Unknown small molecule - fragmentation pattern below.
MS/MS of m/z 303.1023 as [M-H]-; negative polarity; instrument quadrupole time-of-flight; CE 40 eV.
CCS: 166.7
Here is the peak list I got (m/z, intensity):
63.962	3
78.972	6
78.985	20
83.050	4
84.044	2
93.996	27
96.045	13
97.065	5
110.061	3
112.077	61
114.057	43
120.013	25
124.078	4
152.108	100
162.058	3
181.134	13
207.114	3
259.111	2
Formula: C12H20N2O5S
Name: 2-[N-cyclopropyl-1-(1-methanesulfonylpiperidin-3-yl)formamido]acetic acid
Smiles: CS(=O)(=O)N1CCCC(C(=O)N(CC(=O)O)C2CC2)C1
